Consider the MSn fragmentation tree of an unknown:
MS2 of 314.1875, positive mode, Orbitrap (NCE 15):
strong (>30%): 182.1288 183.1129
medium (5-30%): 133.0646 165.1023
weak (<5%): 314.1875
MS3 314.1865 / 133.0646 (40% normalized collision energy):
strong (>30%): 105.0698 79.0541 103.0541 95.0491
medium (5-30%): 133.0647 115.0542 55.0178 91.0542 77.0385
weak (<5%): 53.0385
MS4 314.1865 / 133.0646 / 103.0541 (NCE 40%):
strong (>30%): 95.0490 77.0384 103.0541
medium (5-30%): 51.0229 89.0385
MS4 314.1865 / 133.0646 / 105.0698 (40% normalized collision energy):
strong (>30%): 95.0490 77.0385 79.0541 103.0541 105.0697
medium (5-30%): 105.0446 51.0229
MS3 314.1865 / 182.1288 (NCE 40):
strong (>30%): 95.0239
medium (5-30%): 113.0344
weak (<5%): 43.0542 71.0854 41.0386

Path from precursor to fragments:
C18H24N3O2+, minus C9H15N3O gives C9H9O+, minus CH2O gives C8H7+
C18H24N3O2+, minus C9H15N3O gives C9H9O+, minus CO gives C8H9+
C18H24N3O2+, minus C9H8O gives C9H16N3O+
- State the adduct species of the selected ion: [M+H]+
- Candidate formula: C18H23N3O2
- Elucidated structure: CCC(CC)n1ccc(C(=O)NC2c3ccccc3CC2O)n1
